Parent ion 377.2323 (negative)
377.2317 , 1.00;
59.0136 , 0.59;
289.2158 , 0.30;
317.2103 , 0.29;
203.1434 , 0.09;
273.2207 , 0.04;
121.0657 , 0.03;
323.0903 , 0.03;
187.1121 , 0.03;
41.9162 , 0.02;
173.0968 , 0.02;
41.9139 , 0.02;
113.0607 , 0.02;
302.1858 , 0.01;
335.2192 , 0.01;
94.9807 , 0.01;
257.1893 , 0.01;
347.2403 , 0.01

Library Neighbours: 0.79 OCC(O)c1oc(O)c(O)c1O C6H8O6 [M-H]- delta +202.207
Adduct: [M-H]-
Formula: C22H34O5
Precursor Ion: C22H33O5-
Diagnostic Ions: 59.0136 = acetate or sugar cross-ring ion
Groups: carboxylic acid; ester; ketone
Smiles: CC(=O)OCC1=CC(=O)CC2C1(C)CCC(C)C2(C)CCC(C)CC(=O)O
Name: 5-[5-(acetyloxymethyl)-1,2,4a-trimethyl-7-oxo-3,4,8,8a-tetrahydro-2H-naphthalen-1-yl]-3-methylpentanoic acid
Instrument: Orbitrap ID-X
Collision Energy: stepped or merged NCE 20/45/60
